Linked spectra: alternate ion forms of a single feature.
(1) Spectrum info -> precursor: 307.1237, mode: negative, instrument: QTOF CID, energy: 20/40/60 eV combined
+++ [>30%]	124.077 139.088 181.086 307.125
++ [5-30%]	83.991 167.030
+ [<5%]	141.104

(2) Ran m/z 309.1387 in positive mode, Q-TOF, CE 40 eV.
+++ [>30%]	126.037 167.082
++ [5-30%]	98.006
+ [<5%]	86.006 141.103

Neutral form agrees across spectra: 308.1310 from 307.1237 as [M-H]-, 308.1314 from 309.1387 as [M+H]+.
Q: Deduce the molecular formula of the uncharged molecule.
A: C14H20N4O2S
Q: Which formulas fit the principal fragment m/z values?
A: from the [M-H]- precursor, 181.086 C8H11N3O2-, 167.030 C7H7N2OS-, 139.088 C7H11N2O-, 124.077 C7H10NO-, 83.991 C3H2NS-
Q: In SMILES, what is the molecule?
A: CCC(NC(=O)Nc1cc(C(C)(C)C)on1)c1nccs1
